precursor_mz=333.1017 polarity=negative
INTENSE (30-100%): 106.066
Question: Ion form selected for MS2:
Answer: [M+HCOO]-
Question: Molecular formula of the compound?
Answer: C16H17ClN2O
Question: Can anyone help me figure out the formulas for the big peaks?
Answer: 106.066 C7H8N-
Question: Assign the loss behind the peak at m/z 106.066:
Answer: C10H10ClNO3
Question: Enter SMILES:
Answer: Cc1cnccc1CC(=O)NC(C)c1ccccc1Cl
Question: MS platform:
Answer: Bruker timsTOF Pro 2
Question: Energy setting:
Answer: 40 eV
Question: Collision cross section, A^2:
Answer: 179.0
